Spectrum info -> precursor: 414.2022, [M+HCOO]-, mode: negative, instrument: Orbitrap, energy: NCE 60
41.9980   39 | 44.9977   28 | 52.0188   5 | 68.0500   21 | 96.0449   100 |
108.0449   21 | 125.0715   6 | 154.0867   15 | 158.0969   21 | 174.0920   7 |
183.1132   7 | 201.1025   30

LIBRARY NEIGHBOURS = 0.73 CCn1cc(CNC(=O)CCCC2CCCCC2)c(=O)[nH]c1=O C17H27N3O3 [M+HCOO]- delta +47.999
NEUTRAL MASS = 369.2052
CANDIDATE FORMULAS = C16H27F4N3O2 (+0.2 ppm), C17H31F3NO2P (-1.2 ppm), C14H32FN5OS2 (+2.1 ppm), C21H27N3O3 (-3.4 ppm); 22 CHNOPSFCl formulas within 5 ppm
FORMULA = C21H27N3O3
FRAGMENTS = 201.1025 C12H13N2O-, 158.0969 C11H12N-, 108.0449 C6H6NO-, 96.0449 C5H6NO-, 41.9980 CNO-
DIAGNOSTIC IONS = 41.9980 = cyanate
SMILES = CCc1cccc2c(CC(=O)N3CCC4(CC3)NC(=O)C(CC)O4)c[nH]c12
